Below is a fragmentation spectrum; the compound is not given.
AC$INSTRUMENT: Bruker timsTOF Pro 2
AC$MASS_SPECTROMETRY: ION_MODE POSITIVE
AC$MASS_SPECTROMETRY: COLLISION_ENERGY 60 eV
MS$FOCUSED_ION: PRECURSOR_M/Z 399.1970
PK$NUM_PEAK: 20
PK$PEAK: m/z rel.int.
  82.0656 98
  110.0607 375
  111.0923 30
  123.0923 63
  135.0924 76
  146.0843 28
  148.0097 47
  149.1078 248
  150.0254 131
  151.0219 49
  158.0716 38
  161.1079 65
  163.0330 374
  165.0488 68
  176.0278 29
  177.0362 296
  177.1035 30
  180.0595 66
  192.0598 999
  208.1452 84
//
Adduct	[M+H]+
Formula	C20H26N6OS
Smiles	CCc1cc2c(NCC3CC(=O)N(C)C3c3c(C)nn(C)c3C)ncnc2s1
